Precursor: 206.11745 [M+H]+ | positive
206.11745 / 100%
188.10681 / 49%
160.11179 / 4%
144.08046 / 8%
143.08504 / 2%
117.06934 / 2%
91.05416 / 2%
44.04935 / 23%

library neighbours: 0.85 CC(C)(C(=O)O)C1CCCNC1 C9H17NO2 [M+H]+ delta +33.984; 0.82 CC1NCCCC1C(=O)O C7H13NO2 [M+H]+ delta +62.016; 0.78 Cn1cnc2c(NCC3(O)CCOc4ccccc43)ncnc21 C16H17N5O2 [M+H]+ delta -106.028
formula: C12H15NO2
fragments: 188.10681 C12H14NO+; 144.08046 C10H10N+; 44.04935 C2H6N+
neutral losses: H2O (water) to 188.10681
groups: carboxylic acid; secondary amine; benzene ring; piperidine
name: 5-phenylpiperidine-3-carboxylic acid
smiles: O=C(O)C1CNCC(c2ccccc2)C1
instrument: Orbitrap ID-X
collision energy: 20% (normalized)
